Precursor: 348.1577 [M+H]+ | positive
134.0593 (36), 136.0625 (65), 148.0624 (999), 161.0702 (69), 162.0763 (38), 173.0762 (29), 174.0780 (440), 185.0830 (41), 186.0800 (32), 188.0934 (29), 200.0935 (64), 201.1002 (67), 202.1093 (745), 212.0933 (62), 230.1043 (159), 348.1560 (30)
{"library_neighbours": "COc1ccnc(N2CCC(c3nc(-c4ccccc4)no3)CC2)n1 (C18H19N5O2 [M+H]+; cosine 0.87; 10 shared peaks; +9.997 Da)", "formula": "C18H17N7O", "fragments": "202.1093 C10H12N5+, 174.0780 C8H8N5+, 148.0624 C6H6N5+", "diagnostic_ions": "136.0625 = protonated adenine", "smiles": "n1cnc(N2CCC(c3nc(-c4ccccc4)no3)CC2)c2[nH]cnc12", "instrument": "Bruker timsTOF Pro 2", "collision_energy": "40 eV", "ccs": "175.9"}
